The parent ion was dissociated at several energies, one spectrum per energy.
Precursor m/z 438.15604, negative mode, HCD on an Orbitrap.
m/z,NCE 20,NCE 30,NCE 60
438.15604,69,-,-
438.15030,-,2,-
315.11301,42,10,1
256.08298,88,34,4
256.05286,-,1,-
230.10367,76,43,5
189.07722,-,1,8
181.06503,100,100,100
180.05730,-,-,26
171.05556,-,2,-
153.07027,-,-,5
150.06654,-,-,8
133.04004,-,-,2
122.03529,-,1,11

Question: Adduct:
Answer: [M-H]-
Question: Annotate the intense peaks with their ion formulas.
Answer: 256.08298 C12H10N5O2-, 230.10367 C11H12N5O-, 181.06503 C13H9O-, 122.03529 C5H4N3O-
Question: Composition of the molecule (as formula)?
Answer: C25H21N5O3
Question: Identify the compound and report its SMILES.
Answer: C(=O)(Nc1cc(C)nn1-c1nc(=O)c2c([nH]1)CCC2)C1c2ccccc2Oc2ccccc21
